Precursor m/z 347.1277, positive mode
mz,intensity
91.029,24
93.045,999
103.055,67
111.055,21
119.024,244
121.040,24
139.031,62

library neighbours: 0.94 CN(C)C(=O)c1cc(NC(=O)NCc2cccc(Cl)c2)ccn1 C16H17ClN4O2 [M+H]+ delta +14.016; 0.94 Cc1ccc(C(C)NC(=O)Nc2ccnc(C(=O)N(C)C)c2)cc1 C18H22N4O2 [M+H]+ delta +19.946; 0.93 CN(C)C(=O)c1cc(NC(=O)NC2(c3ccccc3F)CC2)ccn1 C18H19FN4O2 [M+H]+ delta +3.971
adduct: [M+H]+
formula: C17H19ClN4O2
smiles: CC(NC(=O)Nc1ccnc(C(=O)N(C)C)c1)c1ccc(Cl)cc1
instrument: Bruker timsTOF Pro 2
collision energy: 60 eV
ccs: 184.9
